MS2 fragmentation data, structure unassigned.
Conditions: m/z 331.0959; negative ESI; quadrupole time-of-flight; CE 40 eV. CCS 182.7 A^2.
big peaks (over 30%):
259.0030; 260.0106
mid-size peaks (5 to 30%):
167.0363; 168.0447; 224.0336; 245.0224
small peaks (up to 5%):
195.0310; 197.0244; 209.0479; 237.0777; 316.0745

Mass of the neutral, [M-H]- basis: 331.0959 + 1.0073 = 332.1032 Da
Accurate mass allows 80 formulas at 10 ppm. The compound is C16H17ClN4O2 (-2.5 ppm, 10 rings plus double bonds).
The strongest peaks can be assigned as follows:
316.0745 C15H13ClN4O2-, loss of a methyl radical (CH3)
260.0106 C11H5ClN4O2-, loss of C5H11
259.0030 C11H4ClN4O2-, loss of C5H12
245.0224 C11H6ClN4O-, loss of C5H10O
237.0777 C13H9N4O-, loss of C3H7ClO
224.0336 C11H4N4O2-, loss of C5H12Cl
168.0447 C11H6NO-, loss of C5H10ClN3O
Confirmed: CN1C(=O)C(C)(C)COc2ccc(Nc3ncncc3Cl)cc21 (C16H17ClN4O2).
